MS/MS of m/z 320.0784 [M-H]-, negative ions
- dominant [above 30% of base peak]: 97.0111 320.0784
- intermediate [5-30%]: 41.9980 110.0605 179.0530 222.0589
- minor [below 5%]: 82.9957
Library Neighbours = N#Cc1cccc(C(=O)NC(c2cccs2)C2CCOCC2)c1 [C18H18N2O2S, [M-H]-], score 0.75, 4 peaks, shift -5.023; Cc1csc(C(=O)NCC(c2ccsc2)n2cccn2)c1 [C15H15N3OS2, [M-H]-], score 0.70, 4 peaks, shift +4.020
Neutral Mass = 321.0857
Candidate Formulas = C16H19NO2S2 (-0.1 ppm), C8H13ClFN9O2 (-2.5 ppm), C16H14ClF2N3 (+3.9 ppm), C11H20ClF3NO2P (-4.8 ppm); 33 CHNOPSFCl formulas within 5 ppm
Formula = C16H19NO2S2
Groups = amide, thiophene
Smiles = c1ccc(C(NC(=O)c2cc(C)cs2)C2CCOCC2)s1
Name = 4-methyl-N-[(oxan-4-yl)(thiophen-2-yl)methyl]thiophene-2-carboxamide
Instrument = Orbitrap ID-X
Collision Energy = NCE 20
